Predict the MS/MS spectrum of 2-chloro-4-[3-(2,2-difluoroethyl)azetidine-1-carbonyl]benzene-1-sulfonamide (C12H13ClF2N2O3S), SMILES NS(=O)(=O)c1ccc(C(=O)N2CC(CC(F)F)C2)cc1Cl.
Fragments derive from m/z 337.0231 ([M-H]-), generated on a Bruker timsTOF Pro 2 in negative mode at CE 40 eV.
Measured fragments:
77.966: 15
151.007: 6
152.998: 2
181.017: 100
182.001: 3
209.002: 2
273.062: 10
Ion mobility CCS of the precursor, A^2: 179.6
